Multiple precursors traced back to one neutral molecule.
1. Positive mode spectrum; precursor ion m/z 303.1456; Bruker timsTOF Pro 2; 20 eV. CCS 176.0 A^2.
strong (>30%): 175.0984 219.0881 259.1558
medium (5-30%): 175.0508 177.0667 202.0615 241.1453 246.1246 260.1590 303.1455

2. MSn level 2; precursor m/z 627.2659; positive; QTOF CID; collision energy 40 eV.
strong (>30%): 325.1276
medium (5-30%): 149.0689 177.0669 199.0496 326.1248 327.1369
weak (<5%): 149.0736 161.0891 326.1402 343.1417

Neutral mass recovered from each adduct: 302.1383 from 303.1456 as [M+H]+, 302.1383 from 627.2659 as [2M+Na]+.
- Which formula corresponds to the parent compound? C15H18N4O3
- Label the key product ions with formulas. from the [2M+Na]+ precursor, 325.1276 C15H18N4NaO3+; 149.0689 C6H10N2NaO+
- Predicted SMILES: c1c(NCc2noc(CCCC)n2)ccc2oc(=O)n(C)c12
